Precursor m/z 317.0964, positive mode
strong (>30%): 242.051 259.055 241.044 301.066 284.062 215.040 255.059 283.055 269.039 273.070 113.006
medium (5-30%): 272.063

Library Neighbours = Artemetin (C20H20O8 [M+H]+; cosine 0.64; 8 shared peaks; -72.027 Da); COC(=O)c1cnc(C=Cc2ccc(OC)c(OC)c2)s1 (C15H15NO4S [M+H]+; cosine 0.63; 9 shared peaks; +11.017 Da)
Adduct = [M+H]+
Formula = C16H16N2O3S
Smiles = COc1cccc(-c2nc(-c3c(C)noc3C)cs2)c1OC
Instrument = Bruker timsTOF Pro 2
Collision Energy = 40 eV
Ccs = 170.6
